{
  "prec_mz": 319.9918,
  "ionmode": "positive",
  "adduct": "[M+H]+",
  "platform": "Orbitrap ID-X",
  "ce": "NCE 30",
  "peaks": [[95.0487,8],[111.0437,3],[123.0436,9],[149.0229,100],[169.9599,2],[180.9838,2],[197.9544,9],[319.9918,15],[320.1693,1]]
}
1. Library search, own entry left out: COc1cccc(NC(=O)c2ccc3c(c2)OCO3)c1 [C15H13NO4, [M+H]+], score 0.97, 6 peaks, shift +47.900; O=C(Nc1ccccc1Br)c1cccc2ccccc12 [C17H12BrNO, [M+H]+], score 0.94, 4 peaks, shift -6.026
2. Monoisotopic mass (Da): 318.9844
3. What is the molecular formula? C14H10BrNO3
4. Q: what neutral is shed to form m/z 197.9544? C7H6O2
5. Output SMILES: N(C(=O)c1ccc2c(c1)OCO2)c1cccc(Br)c1
